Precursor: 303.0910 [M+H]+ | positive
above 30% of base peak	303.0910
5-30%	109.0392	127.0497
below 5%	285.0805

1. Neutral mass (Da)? 302.0837
2. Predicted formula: C14H14N4O2S
3. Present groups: amide, methoxy, benzene ring, pyrazole, thiazole
4. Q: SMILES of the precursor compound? COc1ccc(C)c2sc(NC(=O)c3ccn(C)n3)nc12
5. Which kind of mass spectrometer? Orbitrap ID-X
6. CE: NCE 20
